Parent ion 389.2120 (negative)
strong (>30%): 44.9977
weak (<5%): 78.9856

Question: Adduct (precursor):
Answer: [M+HCOO]-
Question: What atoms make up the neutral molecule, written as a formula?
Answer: C17H32N2O3S
Question: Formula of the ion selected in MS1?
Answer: C18H33N2O5S-
Question: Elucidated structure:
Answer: CC1CCCCC1CCNC(=O)NC1CCCC(S(C)(=O)=O)C1
Question: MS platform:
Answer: Orbitrap ID-X
Question: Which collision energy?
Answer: NCE 30%
